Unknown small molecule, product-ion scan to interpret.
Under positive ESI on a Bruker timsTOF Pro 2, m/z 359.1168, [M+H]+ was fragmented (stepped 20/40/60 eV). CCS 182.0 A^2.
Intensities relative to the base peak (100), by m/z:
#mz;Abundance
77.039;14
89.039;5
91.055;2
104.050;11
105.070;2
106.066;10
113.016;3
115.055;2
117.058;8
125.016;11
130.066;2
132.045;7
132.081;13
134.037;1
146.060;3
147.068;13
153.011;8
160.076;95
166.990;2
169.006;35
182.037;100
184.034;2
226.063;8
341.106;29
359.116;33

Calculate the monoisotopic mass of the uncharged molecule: 358.1084. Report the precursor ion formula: C19H20ClN2O3+. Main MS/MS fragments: 341.106 C19H18ClN2O2+; 182.037 C9H9ClNO+; 169.006 C8H6ClO2+; 160.076 C10H10NO+; 77.039 C6H5+. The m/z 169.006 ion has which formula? C8H6ClO2+. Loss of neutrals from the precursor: H2O (water) to 341.106. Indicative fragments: 125.016 = chlorobenzyl, 77.039 = phenyl. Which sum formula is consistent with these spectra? C19H19ClN2O3. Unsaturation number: 11. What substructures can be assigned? carboxylic acid, lactam, tertiary amine, benzene ring, aryl chloride. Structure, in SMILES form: CN(Cc1c(Cl)cccc1C(=O)O)C1CCN(c2ccccc2)C1=O.
